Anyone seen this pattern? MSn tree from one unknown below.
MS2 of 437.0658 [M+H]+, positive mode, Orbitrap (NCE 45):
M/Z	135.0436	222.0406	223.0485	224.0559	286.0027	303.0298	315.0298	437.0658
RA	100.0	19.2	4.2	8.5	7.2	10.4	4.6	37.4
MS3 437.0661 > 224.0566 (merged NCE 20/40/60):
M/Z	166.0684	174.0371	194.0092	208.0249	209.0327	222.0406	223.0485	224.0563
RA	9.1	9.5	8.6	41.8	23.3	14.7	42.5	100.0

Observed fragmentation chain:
C19H21N2O4S3+ -(C8H7NO4S)-> C11H14NS2+
{"formula": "C19H20N2O4S3", "smiles": "CC(C)(C)c1csc(-c2csc(S(=O)(=O)NCc3ccc4c(c3)OCO4)c2)n1", "name": "N-[(2H-1,3-BENZODIOXOL-5-YL)METHYL]-4-(4-TERT-BUTYL-1,3-THIAZOL-2-YL)THIOPHENE-2-SULFONAMIDE"}
